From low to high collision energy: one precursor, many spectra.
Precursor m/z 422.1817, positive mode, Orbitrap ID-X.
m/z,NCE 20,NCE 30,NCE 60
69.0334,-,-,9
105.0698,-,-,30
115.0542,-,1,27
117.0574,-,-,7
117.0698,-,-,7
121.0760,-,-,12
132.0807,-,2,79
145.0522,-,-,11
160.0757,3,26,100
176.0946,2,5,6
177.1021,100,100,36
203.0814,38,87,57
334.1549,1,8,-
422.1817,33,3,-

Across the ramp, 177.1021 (C10H13N2O+) is the base peak at the low end and 160.0757 (C10H10NO+) at the high end.
Identify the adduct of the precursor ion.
[M+H]+
Annotate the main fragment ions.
203.0814 C11H11N2O2+; 177.1021 C10H13N2O+; 160.0757 C10H10NO+; 145.0522 C9H7NO+; 132.0807 C9H10N+; 121.0760 C7H9N2+; 115.0542 C9H7+; 105.0698 C8H9+
What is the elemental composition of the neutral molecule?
C22H23N5O4
Write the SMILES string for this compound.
C1CC(=O)N(c2ccc(NC(=O)NCc3ccc(C4(C)NC(=O)NC4=O)cc3)cc2)C1
